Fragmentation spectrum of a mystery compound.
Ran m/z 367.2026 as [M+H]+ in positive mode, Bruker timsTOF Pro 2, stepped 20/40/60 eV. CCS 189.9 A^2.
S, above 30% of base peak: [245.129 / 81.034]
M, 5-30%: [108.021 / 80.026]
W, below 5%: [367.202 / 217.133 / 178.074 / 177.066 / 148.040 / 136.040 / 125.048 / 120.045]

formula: C22H26N2O3
smiles: Cc1ccc(OCc2ccc(C(=O)N(CCC#N)CC3CCC3)o2)c(C)c1
